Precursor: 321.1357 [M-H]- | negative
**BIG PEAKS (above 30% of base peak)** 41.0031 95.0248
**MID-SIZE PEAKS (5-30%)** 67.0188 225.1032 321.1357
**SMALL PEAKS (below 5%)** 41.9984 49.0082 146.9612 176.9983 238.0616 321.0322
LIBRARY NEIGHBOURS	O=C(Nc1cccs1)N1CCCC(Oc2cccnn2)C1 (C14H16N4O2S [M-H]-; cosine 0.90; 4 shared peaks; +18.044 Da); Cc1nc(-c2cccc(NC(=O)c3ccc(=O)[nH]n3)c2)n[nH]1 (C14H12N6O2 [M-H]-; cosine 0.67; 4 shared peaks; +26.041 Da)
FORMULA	C18H18N4O2
FRAGMENTS	225.1032 C14H13N2O-; 95.0248 C4H3N2O-; 67.0188 C4H3O-; 41.0031 C2HO-
GROUPS	amide, benzene ring, indole, piperidine
SMILES	O=C(c1c[nH]c2ccccc12)N1CCCC(Oc2cccnn2)C1
INSTRUMENT	Orbitrap ID-X, MSn scans merged into one pseudo-MS2
COLLISION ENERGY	NCE 20/30/40/60 merged
